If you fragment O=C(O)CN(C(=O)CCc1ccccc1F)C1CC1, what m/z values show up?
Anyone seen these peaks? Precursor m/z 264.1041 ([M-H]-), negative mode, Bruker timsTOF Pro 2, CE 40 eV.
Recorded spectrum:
strong (>30%): 95.0295 [C6H4F-] 114.0554 [C5H8NO2-] 121.0458 [C8H6F-] 143.0507
medium (5-30%): 75.0229 [C6H3-] 86.0238 [C3H4NO2-] 93.0344 [C6H5O-] 109.0457 [C7H6F-] 130.0658 149.0411 [C9H6FO-] 158.0617 160.0760 [C10H10NO-]
Ion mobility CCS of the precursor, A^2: 161.7
